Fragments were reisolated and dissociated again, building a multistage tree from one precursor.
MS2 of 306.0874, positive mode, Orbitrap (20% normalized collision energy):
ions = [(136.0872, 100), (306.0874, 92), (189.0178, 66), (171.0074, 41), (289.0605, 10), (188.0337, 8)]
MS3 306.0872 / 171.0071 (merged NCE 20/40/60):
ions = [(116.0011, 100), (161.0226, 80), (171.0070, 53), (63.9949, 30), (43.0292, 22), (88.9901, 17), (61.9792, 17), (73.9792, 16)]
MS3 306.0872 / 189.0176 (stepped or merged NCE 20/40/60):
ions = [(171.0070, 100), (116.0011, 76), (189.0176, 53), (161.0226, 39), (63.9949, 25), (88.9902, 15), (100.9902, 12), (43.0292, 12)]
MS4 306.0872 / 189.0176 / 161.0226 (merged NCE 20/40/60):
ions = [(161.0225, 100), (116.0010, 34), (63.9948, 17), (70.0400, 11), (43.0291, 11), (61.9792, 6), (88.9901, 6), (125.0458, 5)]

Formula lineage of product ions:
C12H13ClN7O+, minus C7H9N3 gives C5H4ClN4O+
Question: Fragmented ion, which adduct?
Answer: [M+H]+
Question: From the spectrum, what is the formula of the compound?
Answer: C12H12ClN7O
Question: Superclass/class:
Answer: Pyrazines
Question: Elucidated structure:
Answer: c1ccc(NC(N)=NC(=O)c2nc(Cl)c(N)nc2N)cc1
